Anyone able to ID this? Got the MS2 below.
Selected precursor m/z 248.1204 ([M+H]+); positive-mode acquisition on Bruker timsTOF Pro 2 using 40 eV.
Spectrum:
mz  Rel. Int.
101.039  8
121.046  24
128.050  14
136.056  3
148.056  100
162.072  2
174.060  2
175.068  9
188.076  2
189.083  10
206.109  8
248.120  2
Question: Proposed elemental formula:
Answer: C13H14FN3O
Question: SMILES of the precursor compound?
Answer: CC(=O)NCc1cc(F)ccc1-n1ccnc1C
Question: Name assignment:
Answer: N-{[5-fluoro-2-(2-methyl-1H-imidazol-1-yl)phenyl]methyl}acetamide
